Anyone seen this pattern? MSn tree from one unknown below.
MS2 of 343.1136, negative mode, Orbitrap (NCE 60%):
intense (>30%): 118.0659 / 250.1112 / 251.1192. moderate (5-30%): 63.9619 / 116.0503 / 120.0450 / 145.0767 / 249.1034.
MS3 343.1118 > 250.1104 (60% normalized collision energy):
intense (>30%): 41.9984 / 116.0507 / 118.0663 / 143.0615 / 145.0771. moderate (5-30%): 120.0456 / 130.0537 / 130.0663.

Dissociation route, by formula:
C18H19N2O3S- -(C2H5O2S)-> C16H14N2O-
Ionization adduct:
[M-H]-
Identify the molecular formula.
C18H20N2O3S
Give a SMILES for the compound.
CCS(=O)(=O)Nc1ccc2c(c1)CN(C(=O)c1ccccc1)CC2
